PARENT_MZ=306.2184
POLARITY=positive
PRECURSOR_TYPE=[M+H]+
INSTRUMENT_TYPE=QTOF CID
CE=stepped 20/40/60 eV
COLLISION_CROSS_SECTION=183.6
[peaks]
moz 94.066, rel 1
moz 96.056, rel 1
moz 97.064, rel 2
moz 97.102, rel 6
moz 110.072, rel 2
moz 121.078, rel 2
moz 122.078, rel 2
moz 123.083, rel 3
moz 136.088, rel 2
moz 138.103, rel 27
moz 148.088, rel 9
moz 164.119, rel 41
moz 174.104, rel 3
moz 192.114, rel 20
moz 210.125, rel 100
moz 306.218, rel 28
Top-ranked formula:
C17H27N3O2
Suggested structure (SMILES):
N(C(=O)C(C)OC1CCCC(C)C1)c1[nH]nc(C2CC2)c1C
